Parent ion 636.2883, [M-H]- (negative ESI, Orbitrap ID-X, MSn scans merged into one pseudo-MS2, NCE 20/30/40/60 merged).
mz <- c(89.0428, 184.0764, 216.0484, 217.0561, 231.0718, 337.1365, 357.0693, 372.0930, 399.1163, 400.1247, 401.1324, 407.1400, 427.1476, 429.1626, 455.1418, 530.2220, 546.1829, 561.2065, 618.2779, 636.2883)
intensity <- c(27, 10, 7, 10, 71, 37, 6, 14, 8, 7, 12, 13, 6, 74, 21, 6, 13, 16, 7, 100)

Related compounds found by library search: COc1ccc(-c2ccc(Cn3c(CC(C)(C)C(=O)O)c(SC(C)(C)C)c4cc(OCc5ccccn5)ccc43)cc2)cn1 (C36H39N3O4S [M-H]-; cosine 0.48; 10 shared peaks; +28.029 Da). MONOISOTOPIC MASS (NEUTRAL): 637.2974. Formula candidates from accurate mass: C28H47NO15 (+1.6 ppm), C27H49Cl2N7O4S (+1.9 ppm), C38H43N3O4S (-2.9 ppm), C23H46F6N3O8P (+4.6 ppm); 266 CHNOPSFCl formulas within 5 ppm. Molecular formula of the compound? C38H43N3O4S. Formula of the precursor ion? C38H42N3O4S-. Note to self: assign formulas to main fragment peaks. 618.2779 C38H40N3O3S-, 455.1418 C27H23N2O3S-, 429.1626 C26H25N2O2S-, 337.1365 C20H21N2OS-, 89.0428 C4H9S-. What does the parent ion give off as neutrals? H2O (water) to 618.2779. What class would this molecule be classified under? Phenylpyridines. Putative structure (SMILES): CCOc1ccc(-c2ccc(Cn3c(CC(C)(C)C(=O)O)c(SC(C)(C)C)c4cc(OCc5ccc(C)cn5)ccc43)cc2)cn1. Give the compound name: Fiboflapon.
